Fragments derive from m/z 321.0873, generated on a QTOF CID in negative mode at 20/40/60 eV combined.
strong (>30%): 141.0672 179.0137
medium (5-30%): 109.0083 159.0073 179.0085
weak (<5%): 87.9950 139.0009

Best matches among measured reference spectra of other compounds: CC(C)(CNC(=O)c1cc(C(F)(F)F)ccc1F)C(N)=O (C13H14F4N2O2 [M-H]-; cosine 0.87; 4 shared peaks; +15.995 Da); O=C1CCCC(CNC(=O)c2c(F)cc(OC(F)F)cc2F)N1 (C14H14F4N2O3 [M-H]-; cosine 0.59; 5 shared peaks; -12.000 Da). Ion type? [M-H]-. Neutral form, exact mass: 322.0941. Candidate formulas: C13H14F4N2O3 (+1.6 ppm), C17H17F2O2P (+3.6 ppm), C11H14N8O2S (-4.6 ppm), C21H16ClF (+6.6 ppm), C7H17ClF2N6O4 (-6.9 ppm); 70 CHNOPSFCl formulas within 10 ppm. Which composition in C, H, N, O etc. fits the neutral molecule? C13H14F4N2O3. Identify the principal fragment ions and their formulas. 141.0672 C6H9N2O2-. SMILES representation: CC(C)C(NC(=O)c1c(F)cc(OC(F)F)cc1F)C(N)=O.
